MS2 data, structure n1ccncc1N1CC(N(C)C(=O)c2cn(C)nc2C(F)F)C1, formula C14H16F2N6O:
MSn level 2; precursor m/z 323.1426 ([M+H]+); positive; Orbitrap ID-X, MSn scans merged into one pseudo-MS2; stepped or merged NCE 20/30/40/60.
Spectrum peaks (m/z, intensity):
strong (>30%): 134.071 [C7H8N3+] 323.143 [C14H17F2N6O+]
medium (5-30%): 52.018 [C3H2N+] 53.039 [C4H5+] 80.049 [C5H6N+] 81.045 [C4H5N2+] 107.060 [C6H7N2+] 159.036 [C6H5F2N2O+]
